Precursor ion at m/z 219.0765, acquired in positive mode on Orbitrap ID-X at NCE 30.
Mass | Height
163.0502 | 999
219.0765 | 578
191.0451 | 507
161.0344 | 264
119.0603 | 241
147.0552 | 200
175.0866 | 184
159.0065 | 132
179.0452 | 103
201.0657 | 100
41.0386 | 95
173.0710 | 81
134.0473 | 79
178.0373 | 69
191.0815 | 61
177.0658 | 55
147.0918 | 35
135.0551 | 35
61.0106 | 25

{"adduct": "[M+H]+", "formula": "C11H10N2O3", "smiles": "O=C(O)c1ccc2[nH]c(=O)n(C3CC3)c2c1"}
